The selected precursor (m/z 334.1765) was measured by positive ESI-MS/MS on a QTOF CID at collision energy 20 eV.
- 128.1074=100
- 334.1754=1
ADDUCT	[M+H]+
FORMULA	C17H23N3O4
RDBE	8
SMILES	C(c1nc(-c2ccc(OC)c(OC)c2)no1)N1CC(C)OCC1C
